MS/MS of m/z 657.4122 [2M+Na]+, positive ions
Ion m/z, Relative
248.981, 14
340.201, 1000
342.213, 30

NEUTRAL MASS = 317.2103
FORMULA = C18H27N3O2
PRECURSOR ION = C36H54N6NaO4+
INSTRUMENT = Bruker timsTOF Pro 2
COLLISION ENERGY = 20/40/60 eV combined
CCS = 260.8
